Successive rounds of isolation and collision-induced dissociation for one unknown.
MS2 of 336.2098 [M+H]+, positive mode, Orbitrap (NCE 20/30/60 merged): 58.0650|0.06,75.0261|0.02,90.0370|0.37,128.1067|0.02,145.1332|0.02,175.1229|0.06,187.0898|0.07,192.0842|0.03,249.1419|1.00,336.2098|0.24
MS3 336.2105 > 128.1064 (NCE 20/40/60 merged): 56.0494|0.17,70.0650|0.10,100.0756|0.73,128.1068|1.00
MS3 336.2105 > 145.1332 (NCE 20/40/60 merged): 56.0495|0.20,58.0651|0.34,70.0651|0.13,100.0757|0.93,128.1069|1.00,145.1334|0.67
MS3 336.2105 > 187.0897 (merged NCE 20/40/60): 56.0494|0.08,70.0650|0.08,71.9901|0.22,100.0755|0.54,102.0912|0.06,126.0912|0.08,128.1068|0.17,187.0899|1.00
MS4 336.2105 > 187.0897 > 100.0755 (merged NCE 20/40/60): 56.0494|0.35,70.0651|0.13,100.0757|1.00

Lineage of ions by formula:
C18H30N3OS+ -(C11H16N2S)-> C7H14NO+
C18H30N3OS+ -(C11H13NS)-> C7H17N2O+
C18H30N3OS+ -(C10H15N)-> C8H15N2OS+ -(C3H5NS)-> C5H10NO+
Formula: C18H29N3OS
Smiles: CCCCc1ccc(NC(=S)NCCCN2CCOCC2)cc1
Name: 1-(4-butylphenyl)-3-[3-(morpholin-4-yl)propyl]thiourea
